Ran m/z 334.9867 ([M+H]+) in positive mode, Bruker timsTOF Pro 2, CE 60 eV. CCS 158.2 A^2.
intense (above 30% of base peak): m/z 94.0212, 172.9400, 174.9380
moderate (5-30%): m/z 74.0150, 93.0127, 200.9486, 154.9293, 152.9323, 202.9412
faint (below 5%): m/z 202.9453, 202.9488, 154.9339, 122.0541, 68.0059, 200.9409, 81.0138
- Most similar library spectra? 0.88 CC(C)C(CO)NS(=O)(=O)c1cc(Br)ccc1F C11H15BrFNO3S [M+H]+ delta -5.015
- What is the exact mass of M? 333.9787
- Give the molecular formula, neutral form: C11H12BrFN2O2S
- Note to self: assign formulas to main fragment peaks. 172.9400 C6H3BrF+; 152.9323 C6H2Br+; 94.0212 C6H3F+; 93.0127 C6H2F+; 74.0150 C6H2+
- Annotation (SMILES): CC(CC#N)N(C)S(=O)(=O)c1ccc(F)c(Br)c1
